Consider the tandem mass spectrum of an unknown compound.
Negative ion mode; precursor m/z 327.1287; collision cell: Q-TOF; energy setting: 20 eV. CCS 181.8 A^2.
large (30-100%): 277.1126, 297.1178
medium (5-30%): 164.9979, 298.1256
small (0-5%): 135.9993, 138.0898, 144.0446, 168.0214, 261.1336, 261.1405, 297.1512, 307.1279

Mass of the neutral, [M-H]- basis: 327.1287 + 1.0073 = 328.1360 Da
Formula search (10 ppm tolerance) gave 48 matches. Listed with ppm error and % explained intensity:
C16H22ClFN2O2 +1.8 ppm, 95%
C11H22F2N4O3S -6.4 ppm, 97%
C8H19F2N8O2P +7.0 ppm, 96%
C16H22ClFN2O2 or C11H22F2N4O3S? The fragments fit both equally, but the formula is C16H22ClFN2O2 (+1.8 ppm, RDBE 6).
Consistent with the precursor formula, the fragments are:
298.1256 C15H20ClFN2O-, loss of CHO
297.1178 C15H19ClFN2O-, loss of formaldehyde (CH2O)
261.1405 C15H18FN2O-, loss of CH3ClO
164.9979 C8H4ClNO-, loss of C8H17FNO
The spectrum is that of N-[1-(3-chloro-2-fluorophenyl)-2-hydroxyethyl]-2-(1-methylpiperidin-4-yl)acetamide, C16H22ClFN2O2, SMILES CN1CCC(CC(=O)NC(CO)c2cccc(Cl)c2F)CC1.
